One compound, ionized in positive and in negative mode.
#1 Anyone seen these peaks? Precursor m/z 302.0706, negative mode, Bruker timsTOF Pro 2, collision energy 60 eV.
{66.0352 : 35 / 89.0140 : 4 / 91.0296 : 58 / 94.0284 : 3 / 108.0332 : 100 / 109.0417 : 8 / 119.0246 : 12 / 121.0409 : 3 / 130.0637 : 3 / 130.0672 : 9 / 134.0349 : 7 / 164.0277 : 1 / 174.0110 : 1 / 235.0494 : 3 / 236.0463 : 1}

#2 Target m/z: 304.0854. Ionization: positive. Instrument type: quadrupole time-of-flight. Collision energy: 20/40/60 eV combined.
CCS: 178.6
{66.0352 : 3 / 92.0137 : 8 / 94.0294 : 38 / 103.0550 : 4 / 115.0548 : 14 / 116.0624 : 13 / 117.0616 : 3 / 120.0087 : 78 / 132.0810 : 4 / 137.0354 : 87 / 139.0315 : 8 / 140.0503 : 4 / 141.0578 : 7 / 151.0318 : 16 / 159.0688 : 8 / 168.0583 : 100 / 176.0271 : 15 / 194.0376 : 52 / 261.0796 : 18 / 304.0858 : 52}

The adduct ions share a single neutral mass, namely 303.0779 from 302.0706 as [M-H]-; 303.0781 from 304.0854 as [M+H]+.
Anyone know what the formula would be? C15H14ClN3O2
Which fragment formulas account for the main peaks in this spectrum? from the [M-H]- precursor, 134.0349 C6H4N3O-, 130.0672 C9H8N-, 119.0246 C6H3N2O-, 91.0296 C5H3N2-, 66.0352 C4H4N-
What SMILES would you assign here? NC(=O)c1c[nH]c(C(=O)N2CCc3c(Cl)cccc3C2)c1
